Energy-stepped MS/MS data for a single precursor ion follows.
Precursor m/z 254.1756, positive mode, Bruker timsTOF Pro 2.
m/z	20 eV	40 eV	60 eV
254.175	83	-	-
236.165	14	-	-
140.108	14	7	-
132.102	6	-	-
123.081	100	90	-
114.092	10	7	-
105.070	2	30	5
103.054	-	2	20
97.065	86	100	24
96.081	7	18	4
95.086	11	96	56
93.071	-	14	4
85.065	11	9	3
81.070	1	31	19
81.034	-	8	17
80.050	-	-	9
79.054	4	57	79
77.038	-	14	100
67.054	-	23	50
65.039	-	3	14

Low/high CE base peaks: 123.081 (C8H11O+) / 77.038 (C6H5+).
adduct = [M+H]+
formula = C14H23NO3
smiles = C1(C)OCCC1(O)CNC(=O)C1CC12CCCC2
